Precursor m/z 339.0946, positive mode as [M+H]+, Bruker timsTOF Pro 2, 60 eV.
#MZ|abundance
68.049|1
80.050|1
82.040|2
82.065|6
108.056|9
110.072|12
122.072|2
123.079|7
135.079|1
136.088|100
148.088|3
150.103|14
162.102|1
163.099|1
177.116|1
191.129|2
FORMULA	C14H18N4O2S2
SMILES	c1(S(=O)(=O)N2CCC(c3nnc4n3CCC4)CC2)cccs1
